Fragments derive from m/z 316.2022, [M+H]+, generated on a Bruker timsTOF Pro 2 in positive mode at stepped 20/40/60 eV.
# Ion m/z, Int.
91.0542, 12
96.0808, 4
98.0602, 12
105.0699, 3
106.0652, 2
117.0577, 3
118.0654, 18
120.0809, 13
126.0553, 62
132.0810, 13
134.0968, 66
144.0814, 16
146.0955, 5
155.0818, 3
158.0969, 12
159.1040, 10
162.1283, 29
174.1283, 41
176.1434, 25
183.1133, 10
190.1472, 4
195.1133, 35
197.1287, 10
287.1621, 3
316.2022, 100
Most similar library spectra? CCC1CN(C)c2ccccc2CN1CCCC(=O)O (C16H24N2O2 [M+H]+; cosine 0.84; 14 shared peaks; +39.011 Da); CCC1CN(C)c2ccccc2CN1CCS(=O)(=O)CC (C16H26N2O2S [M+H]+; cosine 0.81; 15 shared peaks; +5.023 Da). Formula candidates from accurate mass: C18H25N3O2 (+0.8 ppm), C15H29ClF3N (+2.7 ppm), C8H26FN9OS (-5.0 ppm); 19 CHNOPSFCl formulas within 10 ppm. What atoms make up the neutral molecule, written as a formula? C18H25N3O2. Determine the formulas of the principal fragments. 174.1283 C12H16N+; 134.0968 C9H12N+; 126.0553 C6H8NO2+. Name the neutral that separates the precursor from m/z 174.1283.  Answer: C6H10N2O2. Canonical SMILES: N1(CCN2C(=O)CCC2=O)Cc2ccccc2N(C)CC1CC.
